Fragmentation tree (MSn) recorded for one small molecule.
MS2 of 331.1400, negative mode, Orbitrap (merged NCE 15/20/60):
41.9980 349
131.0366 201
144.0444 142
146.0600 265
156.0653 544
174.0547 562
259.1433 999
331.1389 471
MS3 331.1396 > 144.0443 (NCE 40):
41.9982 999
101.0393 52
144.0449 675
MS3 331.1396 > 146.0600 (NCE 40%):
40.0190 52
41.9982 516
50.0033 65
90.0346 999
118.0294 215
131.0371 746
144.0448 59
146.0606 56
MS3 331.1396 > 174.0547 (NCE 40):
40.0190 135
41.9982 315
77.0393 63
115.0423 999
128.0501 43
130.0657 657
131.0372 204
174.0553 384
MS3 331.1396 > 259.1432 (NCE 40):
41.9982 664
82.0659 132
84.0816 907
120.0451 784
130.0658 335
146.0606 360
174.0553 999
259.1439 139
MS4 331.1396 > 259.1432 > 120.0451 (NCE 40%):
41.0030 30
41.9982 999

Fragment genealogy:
C16H19N4O4- -(C8H13O3)-> C8H6N4O-
{"adduct": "[M-H]-", "formula": "C16H20N4O4", "smiles": "CC(C)CC(NC(=O)C(C)n1nnc2ccccc2c1=O)C(=O)O"}
